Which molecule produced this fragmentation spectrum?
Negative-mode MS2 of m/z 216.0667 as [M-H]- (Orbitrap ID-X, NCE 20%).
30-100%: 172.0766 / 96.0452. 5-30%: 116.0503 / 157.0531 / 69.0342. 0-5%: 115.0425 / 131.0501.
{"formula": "C12H11NO3", "smiles": "CCc1onc(-c2ccccc2)c1C(=O)O"}
